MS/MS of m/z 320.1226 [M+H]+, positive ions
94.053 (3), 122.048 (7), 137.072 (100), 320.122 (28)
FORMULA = C13H16F3N3O3
PRECURSOR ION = C13H17F3N3O3+
SMILES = CC(C)c1cc(C(=O)N2CC(C(=O)O)C(C(F)(F)F)C2)n[nH]1
NAME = (3S,4S)-1-[5-(propan-2-yl)-1H-pyrazole-3-carbonyl]-4-(trifluoromethyl)pyrrolidine-3-carboxylic acid
INSTRUMENT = Bruker timsTOF Pro 2
COLLISION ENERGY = stepped 20/40/60 eV
CCS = 168.6
